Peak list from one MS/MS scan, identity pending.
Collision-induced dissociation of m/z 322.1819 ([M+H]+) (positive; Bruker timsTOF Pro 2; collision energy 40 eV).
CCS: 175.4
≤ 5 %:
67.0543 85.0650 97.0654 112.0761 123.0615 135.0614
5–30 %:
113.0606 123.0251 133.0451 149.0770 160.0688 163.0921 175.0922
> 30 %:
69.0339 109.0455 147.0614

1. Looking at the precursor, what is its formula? C18H25FNO3+
2. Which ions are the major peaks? 175.0922 C12H12F+, 163.0921 C11H12F+, 160.0688 C11H9F+, 149.0770 C10H10F+, 147.0614 C10H8F+, 113.0606 C6H9O2+, 109.0455 C7H6F+, 69.0339 C4H5O+
3. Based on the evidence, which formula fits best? C18H24FNO3
4. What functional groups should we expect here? amide; benzene ring; aryl fluoride
5. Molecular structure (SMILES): CC1OCCC1C(=O)NCC1(c2ccc(F)cc2)CCOCC1
